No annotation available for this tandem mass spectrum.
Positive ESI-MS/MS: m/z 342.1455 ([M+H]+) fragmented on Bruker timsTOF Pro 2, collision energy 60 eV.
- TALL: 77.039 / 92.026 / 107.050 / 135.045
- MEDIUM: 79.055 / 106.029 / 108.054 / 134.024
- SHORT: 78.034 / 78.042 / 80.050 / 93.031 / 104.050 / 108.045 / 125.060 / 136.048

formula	C18H19N3O4
smiles	C12CC(CN1C(=O)c1cccc(OC)c1)C2c1ocnc1C(=O)NC
